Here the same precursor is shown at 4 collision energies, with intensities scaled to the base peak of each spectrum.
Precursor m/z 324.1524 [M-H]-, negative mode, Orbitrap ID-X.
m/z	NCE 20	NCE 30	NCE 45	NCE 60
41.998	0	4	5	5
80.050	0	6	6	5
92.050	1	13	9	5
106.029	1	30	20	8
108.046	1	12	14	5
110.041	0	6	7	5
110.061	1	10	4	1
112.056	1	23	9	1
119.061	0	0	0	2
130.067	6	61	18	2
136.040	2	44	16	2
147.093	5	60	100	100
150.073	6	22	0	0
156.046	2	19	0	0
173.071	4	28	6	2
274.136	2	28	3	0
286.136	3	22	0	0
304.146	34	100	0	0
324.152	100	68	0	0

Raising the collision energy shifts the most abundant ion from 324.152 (C16H20F2N3O2-) to 147.093 (C9H11N2-).
Formula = C16H21F2N3O2
Smiles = O=C(Nc1cnc2c(c1)CCCC2)N1CCC(F)(F)C(CO)C1
